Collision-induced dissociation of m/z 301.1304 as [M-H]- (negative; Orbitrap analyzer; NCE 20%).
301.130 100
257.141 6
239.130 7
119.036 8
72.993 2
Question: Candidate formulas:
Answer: C15H18N4O3 (-0.7 ppm), C15H26O2S2 (+0.8 ppm), C10H19ClN8O (+2.1 ppm), C10H21F3N4OS (-3.8 ppm), C9H24Cl2N6O (-3.9 ppm); 17 CHNOPSFCl formulas within 5 ppm
Question: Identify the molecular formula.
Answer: C15H18N4O3
Question: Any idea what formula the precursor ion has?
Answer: C15H17N4O3-
Question: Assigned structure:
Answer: n1cnc(N2CCC(C3CCC(C(=O)O)O3)CC2)c(C#N)c1
